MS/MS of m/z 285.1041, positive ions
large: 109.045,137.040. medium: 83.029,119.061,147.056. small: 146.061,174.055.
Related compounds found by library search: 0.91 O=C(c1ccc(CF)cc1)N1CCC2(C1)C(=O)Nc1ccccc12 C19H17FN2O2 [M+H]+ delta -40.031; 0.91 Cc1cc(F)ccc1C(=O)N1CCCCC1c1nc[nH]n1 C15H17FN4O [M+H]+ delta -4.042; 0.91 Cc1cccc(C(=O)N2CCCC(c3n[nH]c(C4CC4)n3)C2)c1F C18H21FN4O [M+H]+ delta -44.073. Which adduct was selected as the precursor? [M+H]+. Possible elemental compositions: C11H16F4N2S (-0.7 ppm), C7H15F2N6O2P (+2.1 ppm), C16H13FN2O2 (+2.5 ppm), C8H20N4O3S2 (-3.0 ppm), C13H17FN2O2S (-9.3 ppm); 30 CHNOPSFCl formulas within 10 ppm. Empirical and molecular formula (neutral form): C16H13FN2O2. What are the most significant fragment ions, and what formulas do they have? 147.056 C8H7N2O+, 137.040 C8H6FO+, 109.045 C7H6F+. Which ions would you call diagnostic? 109.045 = fluorobenzyl. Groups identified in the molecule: amide, lactam, benzene ring, aryl fluoride. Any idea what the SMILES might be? Cc1ccc(C(=O)Nc2ccc3c(c2)CC(=O)N3)cc1F. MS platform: Bruker timsTOF Pro 2. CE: 40 eV. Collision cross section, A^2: 169.2.
